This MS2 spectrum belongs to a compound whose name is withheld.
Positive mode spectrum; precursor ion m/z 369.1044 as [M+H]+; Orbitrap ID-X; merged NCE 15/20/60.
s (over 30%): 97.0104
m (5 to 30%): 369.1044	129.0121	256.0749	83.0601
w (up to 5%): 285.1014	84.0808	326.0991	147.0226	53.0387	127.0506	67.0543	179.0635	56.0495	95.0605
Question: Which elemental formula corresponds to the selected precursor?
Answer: C15H21N4O3S2+
Question: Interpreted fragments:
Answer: 285.1014 C11H17N4O3S+, 256.0749 C10H14N3O3S+, 129.0121 C4H5N2OS+, 97.0104 C5H5S+, 83.0601 C4H7N2+
Question: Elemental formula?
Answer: C15H20N4O3S2
Question: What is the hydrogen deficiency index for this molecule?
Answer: 8
Question: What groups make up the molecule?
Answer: urea, piperidine, thiophene, imidazole
Question: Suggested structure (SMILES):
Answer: Cn1ccnc1S(=O)(=O)C1CCN(C(=O)NCc2cccs2)CC1
